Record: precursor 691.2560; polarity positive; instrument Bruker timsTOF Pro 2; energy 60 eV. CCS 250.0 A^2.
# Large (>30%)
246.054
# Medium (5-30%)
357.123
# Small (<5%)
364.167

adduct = [2M+Na]+
formula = C17H19FN2O4
